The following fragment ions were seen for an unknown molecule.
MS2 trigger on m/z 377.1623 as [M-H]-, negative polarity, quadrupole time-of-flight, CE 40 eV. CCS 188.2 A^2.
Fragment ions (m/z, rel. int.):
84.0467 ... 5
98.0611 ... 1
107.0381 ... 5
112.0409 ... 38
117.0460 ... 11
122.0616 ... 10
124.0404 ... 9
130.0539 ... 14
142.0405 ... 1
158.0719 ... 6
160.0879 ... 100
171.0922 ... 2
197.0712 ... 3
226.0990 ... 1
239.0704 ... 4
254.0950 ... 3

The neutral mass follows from [M-H]- as 377.1623 + 1.0073 = 378.1696 Da.
Exam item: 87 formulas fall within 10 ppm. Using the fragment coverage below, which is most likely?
C14H22N10OS -0.8 ppm, 100%
C21H22N4O3 +1.0 ppm, 100%
C18H23FN4O4 -2.0 ppm, 100%
C16H23ClN8O +3.3 ppm, 100%
C19H27N2O4P -3.4 ppm, 100%
Rather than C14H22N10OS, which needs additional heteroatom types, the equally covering C21H22N4O3 is selected (+1.0 ppm, RDBE 13).
Fragment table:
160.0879 C9H10N3-, loss of C12H11NO3
158.0719 C9H8N3-, loss of C12H13NO3
130.0539 C8H6N2-, loss of C13H15N2O3
124.0404 C6H6NO2-, loss of C15H15N3O
122.0616 C7H8NO-, loss of C14H13N3O2
117.0460 C7H5N2-, loss of C14H16N2O3
112.0409 C5H6NO2-, loss of C16H15N3O
Putative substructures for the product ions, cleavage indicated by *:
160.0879 *N(C)Cc1nc2ccccc2[nH]1
158.0719 *N(C)Cc1nc2ccccc2[nH]1
130.0539 *Cc1nc2ccccc2[nH]1
122.0616 *N(*)c1cccc(OC)c1
With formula C21H22N4O3, the structure that explains the spectrum is COc1cccc(N2CC(C(=O)N(C)Cc3nc4ccccc4[nH]3)CC2=O)c1.
